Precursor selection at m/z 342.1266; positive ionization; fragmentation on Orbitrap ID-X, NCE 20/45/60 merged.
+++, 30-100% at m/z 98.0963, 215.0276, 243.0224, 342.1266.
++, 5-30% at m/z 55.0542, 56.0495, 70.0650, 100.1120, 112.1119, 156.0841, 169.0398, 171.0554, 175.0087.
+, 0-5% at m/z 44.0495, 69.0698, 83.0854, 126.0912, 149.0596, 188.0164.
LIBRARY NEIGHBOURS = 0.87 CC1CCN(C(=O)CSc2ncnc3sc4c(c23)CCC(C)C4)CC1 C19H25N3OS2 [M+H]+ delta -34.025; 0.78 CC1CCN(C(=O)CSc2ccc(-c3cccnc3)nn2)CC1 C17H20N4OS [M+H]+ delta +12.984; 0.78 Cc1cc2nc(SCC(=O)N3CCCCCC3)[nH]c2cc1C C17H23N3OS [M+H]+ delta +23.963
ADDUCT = [M+H]+
NEUTRAL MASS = 341.1198
FORMULA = C18H19N3O2S
RDBE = 11
SMILES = CC1CCN(C(=O)CSc2ncnc3c2oc2ccccc23)CC1
